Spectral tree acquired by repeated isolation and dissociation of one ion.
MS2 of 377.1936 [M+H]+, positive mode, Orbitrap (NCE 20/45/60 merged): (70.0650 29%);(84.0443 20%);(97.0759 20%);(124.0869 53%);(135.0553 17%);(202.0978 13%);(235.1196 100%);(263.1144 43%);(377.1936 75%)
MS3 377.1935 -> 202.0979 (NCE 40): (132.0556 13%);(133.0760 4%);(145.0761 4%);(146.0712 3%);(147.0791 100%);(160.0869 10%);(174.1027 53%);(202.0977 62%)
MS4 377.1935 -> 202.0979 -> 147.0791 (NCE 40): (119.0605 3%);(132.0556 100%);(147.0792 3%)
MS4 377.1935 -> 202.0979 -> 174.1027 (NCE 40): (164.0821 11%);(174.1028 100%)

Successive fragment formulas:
C17H25N6O4+ -(C6H13N3O3)-> C11H12N3O+ -(C3H3O)-> C8H9N3+
C17H25N6O4+ -(C6H13N3O3)-> C11H12N3O+ -(CO)-> C10H12N3+
{"formula": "C17H24N6O4", "smiles": "Cn1cncc1CC(NC(=O)C1CCC(=O)N1)C(=O)N1CCCC1C(N)=O"}
